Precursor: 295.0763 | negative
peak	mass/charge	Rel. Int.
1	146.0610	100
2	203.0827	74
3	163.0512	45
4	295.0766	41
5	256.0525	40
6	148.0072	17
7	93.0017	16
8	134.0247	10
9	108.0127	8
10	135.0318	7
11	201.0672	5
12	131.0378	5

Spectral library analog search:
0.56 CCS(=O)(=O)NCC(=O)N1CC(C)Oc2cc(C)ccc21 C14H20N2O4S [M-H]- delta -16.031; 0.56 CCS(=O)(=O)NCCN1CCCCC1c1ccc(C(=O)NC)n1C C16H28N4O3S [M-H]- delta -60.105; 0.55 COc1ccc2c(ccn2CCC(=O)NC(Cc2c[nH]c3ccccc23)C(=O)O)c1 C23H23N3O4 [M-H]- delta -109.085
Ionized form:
[M-H]-
Formulas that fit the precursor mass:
C13H16N2O4S (+1.7 ppm), C14H12N6S (-2.8 ppm), C16H15F3S (-3.6 ppm), C14H9FN6O (+4.7 ppm), C11H13FN6OS (-6.7 ppm); 50 CHNOPSFCl formulas within 10 ppm
So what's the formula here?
C13H16N2O4S
Structure, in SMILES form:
C#CCOc1cccc(NC(=O)CNS(=O)(=O)CC)c1
MS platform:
Bruker timsTOF Pro 2
Energy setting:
20 eV
Collision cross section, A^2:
172.2
